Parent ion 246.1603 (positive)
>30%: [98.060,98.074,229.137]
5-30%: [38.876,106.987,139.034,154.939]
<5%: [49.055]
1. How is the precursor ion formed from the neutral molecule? [M+H]+
2. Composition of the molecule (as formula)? C14H19N3O
3. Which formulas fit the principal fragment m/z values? 98.060 C5H8NO+
4. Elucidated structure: NC1c2ccccc2CC1NC(=O)N1CCCC1
5. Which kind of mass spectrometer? Bruker timsTOF Pro 2
6. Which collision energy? 20 eV
